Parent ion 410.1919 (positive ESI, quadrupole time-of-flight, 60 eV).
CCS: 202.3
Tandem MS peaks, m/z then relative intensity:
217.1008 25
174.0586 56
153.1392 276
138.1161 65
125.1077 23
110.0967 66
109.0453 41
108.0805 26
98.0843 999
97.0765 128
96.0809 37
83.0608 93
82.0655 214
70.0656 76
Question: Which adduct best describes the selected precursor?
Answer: [M+H]+
Question: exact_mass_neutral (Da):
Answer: 409.1835
Question: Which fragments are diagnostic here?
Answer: 109.0453 = fluorobenzyl
Question: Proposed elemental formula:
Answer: C20H28FN3O3S
Question: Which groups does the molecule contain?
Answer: amide, sulfone, tertiary amine, benzene ring, piperazine, aryl fluoride
Question: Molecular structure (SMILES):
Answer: O=C(CN1CCN(C2CCS(=O)(=O)C2)CC1)N(Cc1ccccc1F)C1CC1
